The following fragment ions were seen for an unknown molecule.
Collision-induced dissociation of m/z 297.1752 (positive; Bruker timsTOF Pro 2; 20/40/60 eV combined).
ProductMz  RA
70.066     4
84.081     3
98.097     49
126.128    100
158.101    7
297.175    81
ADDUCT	[M+H]+
FORMULA	C14H24N4OS
GROUPS	alcohol; tertiary amine; thioether; piperidine
SMILES	CN1CCCCC1CCSc1nnc(CO)n1C1CC1
